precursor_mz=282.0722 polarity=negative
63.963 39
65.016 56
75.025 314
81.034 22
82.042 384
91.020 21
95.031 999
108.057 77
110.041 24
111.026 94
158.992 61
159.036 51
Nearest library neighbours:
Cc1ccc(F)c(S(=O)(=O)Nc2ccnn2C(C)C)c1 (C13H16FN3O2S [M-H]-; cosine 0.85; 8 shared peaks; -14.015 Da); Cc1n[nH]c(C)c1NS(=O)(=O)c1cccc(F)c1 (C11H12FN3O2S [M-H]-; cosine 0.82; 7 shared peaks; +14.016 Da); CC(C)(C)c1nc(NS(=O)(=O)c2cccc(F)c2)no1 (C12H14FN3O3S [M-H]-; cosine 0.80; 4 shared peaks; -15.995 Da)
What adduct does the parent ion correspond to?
[M-H]-
Possible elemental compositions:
C12H14FN3O2S (+1.4 ppm), C7H9F4N7O (-3.5 ppm), C12H9N7O2 (-8.1 ppm); 32 CHNOPSFCl formulas within 10 ppm
Provide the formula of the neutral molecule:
C12H14FN3O2S
What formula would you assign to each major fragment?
158.992 C6H4FO2S-; 95.031 C6H4F-; 63.963 O2S-
What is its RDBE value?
7
Canonical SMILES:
CC(C)n1nccc1NS(=O)(=O)c1cccc(F)c1
Instrument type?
Bruker timsTOF Pro 2
Which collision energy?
60 eV
Collision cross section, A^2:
159.5
